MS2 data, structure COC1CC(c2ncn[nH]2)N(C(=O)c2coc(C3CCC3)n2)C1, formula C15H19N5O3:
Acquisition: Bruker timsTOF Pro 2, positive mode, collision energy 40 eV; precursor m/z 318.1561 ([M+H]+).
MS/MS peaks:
m/z (Th) = 94.0657 120.0561 122.0605 150.0556 175.0988 191.0820 205.0978 223.1080
norm. int. = 0.060 0.125 0.069 1.000 0.142 0.045 0.096 0.048
annotation = [C6H8N+] [C6H6N3+] [C7H8NO+] [C8H8NO2+] - [C10H11N2O2+] [C11H13N2O2+] [C11H15N2O3+]
CCS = 175.0
